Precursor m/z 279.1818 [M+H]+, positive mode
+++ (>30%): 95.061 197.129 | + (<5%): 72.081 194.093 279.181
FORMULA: C14H22N4O2
PRECURSOR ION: C14H23N4O2+
FRAGMENTS: 197.129 C10H17N2O2+, 95.061 C5H7N2+
SMILES: CC(C)N(Cc1cnn(C)c1)C(=O)C1CC(=O)N(C)C1
NAME: 1-methyl-N-[(1-methyl-1H-pyrazol-4-yl)methyl]-5-oxo-N-(propan-2-yl)pyrrolidine-3-carboxamide
INSTRUMENT: Bruker timsTOF Pro 2
COLLISION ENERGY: 20 eV
CCS: 161.0
